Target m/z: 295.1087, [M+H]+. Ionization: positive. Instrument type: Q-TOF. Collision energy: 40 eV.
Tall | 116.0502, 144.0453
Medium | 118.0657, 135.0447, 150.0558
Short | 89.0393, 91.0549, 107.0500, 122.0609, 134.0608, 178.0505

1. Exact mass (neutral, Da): 294.1004
2. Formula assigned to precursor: C17H15N2O3+
3. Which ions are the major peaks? 144.0453 C9H6NO+; 118.0657 C8H8N+; 116.0502 C8H6N+
4. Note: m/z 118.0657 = C8H8N+
5. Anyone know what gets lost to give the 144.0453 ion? C8H9NO2
6. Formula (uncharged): C17H14N2O3
7. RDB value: 12
8. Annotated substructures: carboxylic acid, amide, benzene ring, indole
9. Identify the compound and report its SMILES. Cc1ccc(C(=O)O)cc1NC(=O)c1ccc2cc[nH]c2c1
